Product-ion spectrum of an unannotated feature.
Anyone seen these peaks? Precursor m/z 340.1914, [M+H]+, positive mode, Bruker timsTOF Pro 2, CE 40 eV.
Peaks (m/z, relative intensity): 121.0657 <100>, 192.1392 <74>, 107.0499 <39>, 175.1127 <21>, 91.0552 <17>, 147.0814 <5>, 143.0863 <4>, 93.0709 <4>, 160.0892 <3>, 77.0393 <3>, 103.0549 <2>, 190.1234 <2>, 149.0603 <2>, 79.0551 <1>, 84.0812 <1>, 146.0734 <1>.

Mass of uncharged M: 339.1834
Determine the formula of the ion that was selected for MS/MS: C21H26NO3+
For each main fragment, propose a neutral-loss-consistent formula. 192.1392 C12H18NO+; 121.0657 C8H9O+; 107.0499 C7H7O+
m/z 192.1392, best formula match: C12H18NO+
Neutral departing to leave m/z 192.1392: C9H8O2
Structurally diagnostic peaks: 91.0552 = benzyl/tropylium; 77.0393 = phenyl
Proposed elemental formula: C21H25NO3
Hydrogen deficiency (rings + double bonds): 10
Notes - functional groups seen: amide, phenol, methoxy, benzene ring, pyrrolidine
Annotation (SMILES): COc1ccccc1CC1CCCN1C(=O)CCc1ccccc1O
